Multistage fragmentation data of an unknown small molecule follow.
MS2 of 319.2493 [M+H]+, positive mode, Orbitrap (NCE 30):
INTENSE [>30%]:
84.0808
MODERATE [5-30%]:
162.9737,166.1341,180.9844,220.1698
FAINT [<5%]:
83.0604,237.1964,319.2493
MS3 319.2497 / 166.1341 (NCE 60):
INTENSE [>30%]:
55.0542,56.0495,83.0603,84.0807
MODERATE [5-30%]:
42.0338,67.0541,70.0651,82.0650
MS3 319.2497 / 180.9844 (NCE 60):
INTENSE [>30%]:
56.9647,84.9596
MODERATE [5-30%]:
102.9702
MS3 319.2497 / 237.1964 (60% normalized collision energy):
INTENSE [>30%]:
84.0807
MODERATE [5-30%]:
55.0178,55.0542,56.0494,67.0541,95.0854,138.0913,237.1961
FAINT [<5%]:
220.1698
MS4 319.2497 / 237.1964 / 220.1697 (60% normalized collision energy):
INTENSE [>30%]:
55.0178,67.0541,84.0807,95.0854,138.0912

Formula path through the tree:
C18H31N4O+, minus C9H15NO gives C9H16N3+
C18H31N4O+, minus C4H6N2 gives C14H25N2O+, minus H3N gives C14H22NO+
MolecularFormula: C18H30N4O. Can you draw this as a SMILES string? Cc1nccn1CC1CCCN1C(=O)CC1(CN)CCCCC1.
